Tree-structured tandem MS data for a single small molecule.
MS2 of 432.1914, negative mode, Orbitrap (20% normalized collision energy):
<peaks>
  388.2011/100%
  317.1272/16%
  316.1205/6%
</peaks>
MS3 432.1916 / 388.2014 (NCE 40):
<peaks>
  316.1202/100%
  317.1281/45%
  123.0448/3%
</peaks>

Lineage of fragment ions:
C25H26N3O4-, minus CO2 gives C24H26N3O2-
Adduct: [M-H]-
Formula: C25H27N3O4
Class: Alkaloids and derivatives / Camptothecins
Smiles: CCC1(O)C(=O)OCc2c1cc1n(c2=O)Cc2c-1nc1ccccc1c2CCNC(C)C
Name: Belotecan
